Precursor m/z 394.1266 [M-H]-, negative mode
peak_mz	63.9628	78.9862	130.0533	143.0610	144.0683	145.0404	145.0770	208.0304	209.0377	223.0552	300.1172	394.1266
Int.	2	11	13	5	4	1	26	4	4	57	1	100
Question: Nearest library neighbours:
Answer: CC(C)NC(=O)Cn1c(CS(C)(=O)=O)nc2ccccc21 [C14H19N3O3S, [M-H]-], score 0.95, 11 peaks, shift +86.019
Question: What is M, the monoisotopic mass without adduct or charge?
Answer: 395.1337
Question: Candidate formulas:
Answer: C12H24F3N3O6S (+0.2 ppm), C18H25N3O3S2 (+0.4 ppm), C15H29ClF3NOS2 (+1.9 ppm), C13H26ClF3N3O3P (-3.5 ppm); 134 CHNOPSFCl formulas within 10 ppm
Question: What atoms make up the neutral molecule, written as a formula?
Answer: C18H25N3O3S2
Question: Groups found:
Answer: amide, sulfone, thioether, benzene ring, imidazole
Question: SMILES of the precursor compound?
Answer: CCSC1CCC(NC(=O)Cn2c(CS(C)(=O)=O)nc3ccccc32)C1
Question: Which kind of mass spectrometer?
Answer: Bruker timsTOF Pro 2
Question: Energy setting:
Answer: stepped 20/40/60 eV
Question: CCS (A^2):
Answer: 206.3
